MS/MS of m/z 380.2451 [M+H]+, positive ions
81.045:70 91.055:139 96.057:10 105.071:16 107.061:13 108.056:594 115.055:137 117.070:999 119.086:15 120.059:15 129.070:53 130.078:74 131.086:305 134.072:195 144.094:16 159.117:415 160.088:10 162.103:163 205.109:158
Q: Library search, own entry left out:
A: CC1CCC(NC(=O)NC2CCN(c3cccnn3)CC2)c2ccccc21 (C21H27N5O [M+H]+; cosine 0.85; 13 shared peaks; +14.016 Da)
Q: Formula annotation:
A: C22H29N5O
Q: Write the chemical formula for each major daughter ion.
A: 159.117 C12H15+; 117.070 C9H9+; 108.056 C5H6N3+
Q: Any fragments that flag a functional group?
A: 91.055 = benzyl/tropylium
Q: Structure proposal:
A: CC(NC(=O)NC1CCN(c2cccnn2)CC1)c1ccc2c(c1)CCCC2
Q: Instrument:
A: Bruker timsTOF Pro 2
Q: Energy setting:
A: 60 eV
Q: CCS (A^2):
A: 193.2
